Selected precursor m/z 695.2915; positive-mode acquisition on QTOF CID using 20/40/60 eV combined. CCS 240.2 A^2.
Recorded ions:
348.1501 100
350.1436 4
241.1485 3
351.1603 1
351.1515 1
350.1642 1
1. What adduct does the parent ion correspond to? [2M+H]+
2. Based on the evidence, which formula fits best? C16H21N5O2S
3. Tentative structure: c1cncc(-c2nc(C)c(C)c(N3CCN(S(C)(=O)=O)CC3)n2)c1
4. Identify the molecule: 4-(4-methanesulfonylpiperazin-1-yl)-5,6-dimethyl-2-(pyridin-3-yl)pyrimidine
